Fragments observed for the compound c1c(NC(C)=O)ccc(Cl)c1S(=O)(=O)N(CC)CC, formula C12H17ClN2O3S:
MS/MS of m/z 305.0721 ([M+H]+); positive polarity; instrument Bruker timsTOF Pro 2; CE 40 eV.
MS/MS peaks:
[72.081,1.000];
[90.034,0.125];
[99.000,0.503];
[126.011,0.477];
[126.995,0.243];
[140.026,0.124];
[168.022,0.842];
[197.048,0.119]
CCS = 160.9
